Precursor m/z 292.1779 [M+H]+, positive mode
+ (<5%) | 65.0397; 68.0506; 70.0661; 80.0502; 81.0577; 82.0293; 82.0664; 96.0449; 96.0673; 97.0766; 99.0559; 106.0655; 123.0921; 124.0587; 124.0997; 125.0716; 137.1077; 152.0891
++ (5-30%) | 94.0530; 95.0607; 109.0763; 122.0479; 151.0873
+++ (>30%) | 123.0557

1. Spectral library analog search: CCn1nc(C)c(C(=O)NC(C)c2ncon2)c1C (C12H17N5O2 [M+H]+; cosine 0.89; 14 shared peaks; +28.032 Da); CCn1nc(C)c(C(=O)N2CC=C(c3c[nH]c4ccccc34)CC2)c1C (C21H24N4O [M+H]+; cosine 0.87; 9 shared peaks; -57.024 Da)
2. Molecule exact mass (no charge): 291.1695
3. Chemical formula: C14H21N5O2
4. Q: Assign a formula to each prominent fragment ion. 151.0873 C8H11N2O+; 123.0557 C6H7N2O+; 109.0763 C6H9N2+; 99.0559 C4H7N2O+; 95.0607 C5H7N2+; 94.0530 C5H6N2+; 82.0293 C4H4NO+; 80.0502 C5H6N+
5. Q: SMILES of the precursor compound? CCn1nc(C)c(C(=O)N2CC(N3CCNC3=O)C2)c1C
6. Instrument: Bruker timsTOF Pro 2
7. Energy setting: 60 eV
